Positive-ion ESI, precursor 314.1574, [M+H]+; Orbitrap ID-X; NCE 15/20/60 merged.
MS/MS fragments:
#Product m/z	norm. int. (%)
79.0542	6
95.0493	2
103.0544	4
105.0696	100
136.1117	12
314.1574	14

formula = C19H23NOS
smiles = Cc1cc(C)c(NC(=O)CSCc2ccccc2C)c(C)c1
